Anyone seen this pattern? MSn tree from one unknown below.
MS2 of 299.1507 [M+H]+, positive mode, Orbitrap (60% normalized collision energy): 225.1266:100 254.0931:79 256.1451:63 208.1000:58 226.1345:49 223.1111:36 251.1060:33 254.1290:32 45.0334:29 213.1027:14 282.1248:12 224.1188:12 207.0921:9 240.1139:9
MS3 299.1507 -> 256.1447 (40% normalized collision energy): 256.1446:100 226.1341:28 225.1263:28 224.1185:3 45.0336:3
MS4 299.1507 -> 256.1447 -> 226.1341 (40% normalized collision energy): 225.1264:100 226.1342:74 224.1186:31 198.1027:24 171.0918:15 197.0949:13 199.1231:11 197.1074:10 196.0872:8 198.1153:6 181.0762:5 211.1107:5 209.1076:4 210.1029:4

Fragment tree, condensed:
C16H19N4O2+ -(CHNO)-> C15H18N3O+ -(CH2O)-> C14H16N3+
Which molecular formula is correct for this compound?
C16H18N4O2
2D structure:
COCc1cncc(-c2cnc3c(c2)CCCN3C(N)=O)c1
Known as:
6-)5-(methoxymethyl)pyridin-3-yl(-3,4-dihydro-2H-1,8-naphthyridine-1-carboxamide
